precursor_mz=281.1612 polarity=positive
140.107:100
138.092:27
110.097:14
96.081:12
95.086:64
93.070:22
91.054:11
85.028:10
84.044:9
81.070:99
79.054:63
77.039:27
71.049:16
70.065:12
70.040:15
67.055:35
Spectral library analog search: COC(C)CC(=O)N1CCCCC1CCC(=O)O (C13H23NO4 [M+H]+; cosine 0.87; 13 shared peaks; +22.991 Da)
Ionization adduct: [M+H]+
Neutral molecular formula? C13H20N4O3
What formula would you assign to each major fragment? 140.107 C8H14NO+, 138.092 C8H12NO+, 95.086 C7H11+, 93.070 C7H9+, 81.070 C6H9+, 79.054 C6H7+, 77.039 C6H5+, 67.055 C5H7+
Which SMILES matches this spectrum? c1ncnn1CCC(=O)N1CCCCC1CCC(=O)O
Instrument: Bruker timsTOF Pro 2
Which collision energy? 60 eV
Collision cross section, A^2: 159.5
